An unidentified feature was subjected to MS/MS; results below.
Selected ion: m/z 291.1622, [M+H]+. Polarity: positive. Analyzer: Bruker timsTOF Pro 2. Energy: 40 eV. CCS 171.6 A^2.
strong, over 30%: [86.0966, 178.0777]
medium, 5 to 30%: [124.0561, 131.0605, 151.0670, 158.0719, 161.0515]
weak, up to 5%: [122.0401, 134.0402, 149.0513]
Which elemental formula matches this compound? C15H19FN4O. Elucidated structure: CC(C)N(C)CC(=O)Nc1cnn(-c2ccccc2F)c1. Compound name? N-[1-(2-fluorophenyl)-1H-pyrazol-4-yl]-2-[methyl(propan-2-yl)amino]acetamide.
